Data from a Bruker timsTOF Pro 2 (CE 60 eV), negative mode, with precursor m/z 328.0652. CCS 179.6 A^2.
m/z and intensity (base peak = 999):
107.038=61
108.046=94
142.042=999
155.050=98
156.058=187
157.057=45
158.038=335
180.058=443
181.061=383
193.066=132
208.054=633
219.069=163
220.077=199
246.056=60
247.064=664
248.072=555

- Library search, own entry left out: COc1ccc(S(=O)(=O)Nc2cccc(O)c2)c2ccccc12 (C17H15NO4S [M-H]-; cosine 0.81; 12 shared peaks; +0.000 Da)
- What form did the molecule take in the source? [M-H]-
- Candidate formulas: C11H14F3NO7 (+0.7 ppm), C17H15NO4S (+0.9 ppm), C10H18ClFN3O4P (+5.3 ppm), C7H16ClF4N5OS (+7.5 ppm); 72 CHNOPSFCl formulas within 10 ppm
- Anyone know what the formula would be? C17H15NO4S
- Assign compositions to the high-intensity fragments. 156.058 C11H8O-; 155.050 C11H7O-; 142.042 C10H6O-; 108.046 C6H6NO-; 107.038 C6H5NO-
- Elucidated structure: COc1ccc2cc(S(=O)(=O)Nc3cccc(O)c3)ccc2c1
- Name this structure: N-(3-hydroxyphenyl)-6-methoxy-2-naphthalenesulfonamide
